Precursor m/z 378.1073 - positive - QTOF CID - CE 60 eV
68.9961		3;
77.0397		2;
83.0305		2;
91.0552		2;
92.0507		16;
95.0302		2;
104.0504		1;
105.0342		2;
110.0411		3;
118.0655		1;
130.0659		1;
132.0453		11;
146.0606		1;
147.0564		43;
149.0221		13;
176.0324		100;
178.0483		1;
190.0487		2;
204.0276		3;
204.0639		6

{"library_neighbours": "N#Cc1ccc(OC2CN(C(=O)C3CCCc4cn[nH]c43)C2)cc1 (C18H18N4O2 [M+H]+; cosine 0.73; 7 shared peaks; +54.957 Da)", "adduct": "[M+H]+", "neutral_mass": "377.0987", "formula": "C18H14F3N3O3", "precursor_ion": "C18H15F3N3O3+", "fragments": "204.0639 C9H9F3NO+, 204.0276 C8H5F3NO2+, 176.0324 C7H5F3NO+", "smiles": "O=C(CCn1ncc(=O)c2ccccc21)Nc1ccc(OC(F)(F)F)cc1", "name": "3-(4-oxo-1,4-dihydrocinnolin-1-yl)-N-[4-(trifluoromethoxy)phenyl]propanamide"}
